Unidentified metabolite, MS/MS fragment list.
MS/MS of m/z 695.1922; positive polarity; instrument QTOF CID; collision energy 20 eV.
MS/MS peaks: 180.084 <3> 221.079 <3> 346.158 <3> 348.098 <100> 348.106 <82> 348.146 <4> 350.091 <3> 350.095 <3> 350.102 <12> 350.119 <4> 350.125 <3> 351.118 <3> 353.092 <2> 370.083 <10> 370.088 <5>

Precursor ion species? [2M+H]+
From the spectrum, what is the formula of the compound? C16H17N3O4S
Functional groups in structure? amide, imide, urea, thioether, benzene ring
SMILES: CC1CCN(C(=O)CN2C(=O)C(=O)N(C)C2=O)c2ccccc2S1
